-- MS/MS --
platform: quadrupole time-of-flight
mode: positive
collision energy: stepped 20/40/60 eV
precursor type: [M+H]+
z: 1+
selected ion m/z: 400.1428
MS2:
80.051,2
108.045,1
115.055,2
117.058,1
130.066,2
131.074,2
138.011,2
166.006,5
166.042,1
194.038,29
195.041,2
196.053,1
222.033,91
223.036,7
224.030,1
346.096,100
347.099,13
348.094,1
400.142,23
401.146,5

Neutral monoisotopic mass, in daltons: 399.1350. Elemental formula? C21H22ClN3O3. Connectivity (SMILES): O=C(NCc1ccnc(OCC2CC2)c1)c1cc(N2CCCC2=O)ccc1Cl.
